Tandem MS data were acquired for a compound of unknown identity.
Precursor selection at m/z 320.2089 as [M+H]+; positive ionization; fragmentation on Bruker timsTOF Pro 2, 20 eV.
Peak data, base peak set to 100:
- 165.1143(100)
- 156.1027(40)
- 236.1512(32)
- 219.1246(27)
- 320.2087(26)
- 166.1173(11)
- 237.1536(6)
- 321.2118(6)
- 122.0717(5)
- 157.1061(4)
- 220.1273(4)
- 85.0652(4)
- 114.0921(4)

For [M+H]+ the neutral molecule weighs 320.2089 - 1.0073 = 319.2016.
11 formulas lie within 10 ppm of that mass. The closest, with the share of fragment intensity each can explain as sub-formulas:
C16H25N5O2 +2.5 ppm, 87%
C14H30N3O3P -2.7 ppm, 90%
C15H30ClN3O2 -3.2 ppm, 85%
Result: C16H25N5O2 (+2.5 ppm, RDBE 7). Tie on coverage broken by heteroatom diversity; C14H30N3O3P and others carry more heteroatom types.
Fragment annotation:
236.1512 C11H18N5O+, loss of C5H8O
219.1246 C11H15N4O+, loss of C5H11NO
165.1143 C8H13N4+, loss of C8H13NO2
156.1027 C8H14NO2+, loss of C8H12N4
122.0717 C6H8N3+, loss of C10H18N2O2
114.0921 C6H12NO+, loss of C10H14N4O
85.0652 C5H9O+, loss of C11H17N5O
These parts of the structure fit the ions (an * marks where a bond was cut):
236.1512 *NCCC(=O)N1CCN(c2ncccn2)CC1
219.1246 *CCC(=O)N1CCN(c2ncccn2)CC1
165.1143 *N1CCN(c2ncccn2)CC1
156.1027 *C(=O)CCNC(=O)CC(C)C
Identified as CC(C)CC(=O)NCCC(=O)N1CCN(c2ncccn2)CC1 (molecular formula C16H25N5O2).
